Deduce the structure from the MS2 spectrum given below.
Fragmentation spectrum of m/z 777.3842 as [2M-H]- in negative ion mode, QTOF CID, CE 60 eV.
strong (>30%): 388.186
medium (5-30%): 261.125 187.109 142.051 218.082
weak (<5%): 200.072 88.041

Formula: C20H27N3O5
Smiles: C1(CN(C)CC(=O)O)CN(C(=O)C2CC(=O)N(Cc3ccccc3)C2)CCO1
